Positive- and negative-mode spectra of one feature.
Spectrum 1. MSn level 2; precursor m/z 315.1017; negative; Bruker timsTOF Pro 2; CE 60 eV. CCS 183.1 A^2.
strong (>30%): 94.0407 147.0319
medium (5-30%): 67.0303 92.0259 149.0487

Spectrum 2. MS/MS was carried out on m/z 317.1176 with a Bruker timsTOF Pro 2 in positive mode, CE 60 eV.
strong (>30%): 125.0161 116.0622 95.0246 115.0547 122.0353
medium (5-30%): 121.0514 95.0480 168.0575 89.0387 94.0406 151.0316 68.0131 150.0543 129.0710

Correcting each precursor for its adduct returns 316.1090 from 315.1017 as [M-H]-, 316.1103 from 317.1176 as [M+H]+.
1. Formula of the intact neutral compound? C16H17ClN4O
2. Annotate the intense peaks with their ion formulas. from the [M-H]- precursor, 94.0407 C4H4N3-, 92.0259 C4H2N3-
3. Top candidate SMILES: Nc1ncncc1C(=O)NCC1(c2ccc(Cl)cc2)CCC1
4. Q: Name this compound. 4-amino-N-{[1-(4-chlorophenyl)cyclobutyl]methyl}pyrimidine-5-carboxamide
